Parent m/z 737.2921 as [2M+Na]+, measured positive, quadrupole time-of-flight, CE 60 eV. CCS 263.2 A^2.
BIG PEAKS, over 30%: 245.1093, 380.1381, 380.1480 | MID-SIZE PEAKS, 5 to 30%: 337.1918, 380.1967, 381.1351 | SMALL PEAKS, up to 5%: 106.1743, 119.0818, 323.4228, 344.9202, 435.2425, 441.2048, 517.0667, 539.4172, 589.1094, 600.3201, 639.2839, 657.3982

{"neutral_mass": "357.1511", "formula": "C19H23N3O2S", "smiles": "O=C(O)c1cccnc1CN1CCC(c2nc3c(s2)CCCC3)CC1", "name": "2-{[4-(4,5,6,7-tetrahydro-1,3-benzothiazol-2-yl)piperidin-1-yl]methyl}pyridine-3-carboxylic acid"}
